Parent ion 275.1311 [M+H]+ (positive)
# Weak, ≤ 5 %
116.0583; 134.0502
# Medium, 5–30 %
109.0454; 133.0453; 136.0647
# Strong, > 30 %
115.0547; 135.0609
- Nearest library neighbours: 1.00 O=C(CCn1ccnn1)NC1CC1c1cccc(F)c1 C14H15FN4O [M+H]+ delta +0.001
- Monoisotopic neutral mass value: 274.1230
- Formula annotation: C14H15FN4O
- Which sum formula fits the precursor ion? C14H16FN4O+
- Main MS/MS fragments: 135.0609 C9H8F+, 133.0453 C9H6F+, 115.0547 C9H7+, 109.0454 C7H6F+
- Any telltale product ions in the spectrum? 109.0454 = fluorobenzyl
- Annotation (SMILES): O=C(CCn1ccnn1)NC1CC1c1ccc(F)cc1
- Instrument: Bruker timsTOF Pro 2
- Which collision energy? 40 eV
- Collision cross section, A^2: 172.3
